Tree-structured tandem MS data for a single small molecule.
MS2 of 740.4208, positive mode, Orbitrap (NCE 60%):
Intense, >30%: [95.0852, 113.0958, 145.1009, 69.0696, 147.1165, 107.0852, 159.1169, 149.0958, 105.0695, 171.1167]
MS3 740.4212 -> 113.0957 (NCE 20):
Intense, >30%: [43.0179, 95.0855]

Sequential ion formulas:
C38H62NO13+ -(C31H49NO12)-> C7H13O+
Ionization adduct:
[M+NH4]+
What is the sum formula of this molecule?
C38H58O13
What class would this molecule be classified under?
Steroidal glycosides
Which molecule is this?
Arvenin II
Structural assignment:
O=C1C(OC2OC(CO)C(O)C(O)C2O)CC2C(=CCC3C2(C)C(=O)CC2(C)C(C(C)(O)C(=O)CCC(C)(C)OC(C)=O)C(O)CC32C)C1(C)C
Typical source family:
Cucurbitaceae
